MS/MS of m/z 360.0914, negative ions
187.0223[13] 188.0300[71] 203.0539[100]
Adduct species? [M-H]-
Neutral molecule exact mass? 361.0984
Provide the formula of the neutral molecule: C18H19NO5S
Formula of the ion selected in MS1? C18H18NO5S-
Formula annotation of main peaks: 203.0539 C12H11OS-, 188.0300 C11H8OS-, 187.0223 C11H7OS-
Anyone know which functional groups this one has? carboxylic acid, amide, methoxy, benzene ring, morpholine, thiophene
Structural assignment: COc1ccc(-c2cc(C(=O)N3CCOCC3C(=O)O)sc2C)cc1
Instrument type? Bruker timsTOF Pro 2
Collision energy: 40 eV
CCS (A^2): 194.5
